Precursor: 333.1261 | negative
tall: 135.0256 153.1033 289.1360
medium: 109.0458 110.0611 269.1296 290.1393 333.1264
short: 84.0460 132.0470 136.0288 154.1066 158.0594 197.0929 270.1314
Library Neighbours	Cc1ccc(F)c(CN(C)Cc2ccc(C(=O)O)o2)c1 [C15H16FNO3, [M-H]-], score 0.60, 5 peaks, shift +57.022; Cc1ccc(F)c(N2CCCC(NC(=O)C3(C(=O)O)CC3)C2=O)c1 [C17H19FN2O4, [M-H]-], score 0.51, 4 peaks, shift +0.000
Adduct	[M-H]-
Formula	C17H19FN2O4
Name	1-{4-[2-(2-fluorophenyl)acetyl]piperazine-1-carbonyl}cyclopropane-1-carboxylic acid
Smiles	C1CC1(C(=O)O)C(=O)N1CCN(C(=O)Cc2ccccc2F)CC1
Instrument	Bruker timsTOF Pro 2
Collision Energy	20 eV
Ccs	182.7
